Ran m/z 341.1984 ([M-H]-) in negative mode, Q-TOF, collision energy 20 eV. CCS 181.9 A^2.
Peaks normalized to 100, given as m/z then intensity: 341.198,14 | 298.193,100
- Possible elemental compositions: C19H26N4O2 (+0.3 ppm), C13H32Cl2N6 (-2.6 ppm), C11H31ClN8S (-7.1 ppm); 32 CHNOPSFCl formulas within 10 ppm
- Provide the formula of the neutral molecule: C19H26N4O2
- What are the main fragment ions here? 298.193 C18H24N3O-
- Structure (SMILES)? C1C2CC3CC1CC(Nc1ccccc1NCC(=O)NC(N)=O)(C3)C2
- Annotated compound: [2-({2-[(adamantan-1-yl)amino]phenyl}amino)acetyl]urea
